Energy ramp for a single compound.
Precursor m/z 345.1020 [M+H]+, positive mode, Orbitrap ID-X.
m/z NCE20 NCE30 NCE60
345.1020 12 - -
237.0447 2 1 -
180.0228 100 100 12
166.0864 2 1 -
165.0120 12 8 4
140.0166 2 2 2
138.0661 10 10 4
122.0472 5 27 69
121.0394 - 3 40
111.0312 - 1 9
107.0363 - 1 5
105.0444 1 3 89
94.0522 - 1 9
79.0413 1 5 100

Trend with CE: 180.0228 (C7H6N3OS+) dominant early, 79.0413 (C5H5N+) dominant late.
{"fragments": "180.0228 C7H6N3OS+; 165.0120 C7H5N2OS+; 138.0661 C6H8N3O+; 122.0472 C6H6N2O+; 121.0394 C6H5N2O+; 105.0444 C6H5N2+; 79.0413 C5H5N+", "formula": "C16H16N4O3S", "smiles": "Cc1cccc(OCC(=O)NC(=S)NNC(=O)c2ccncc2)c1"}
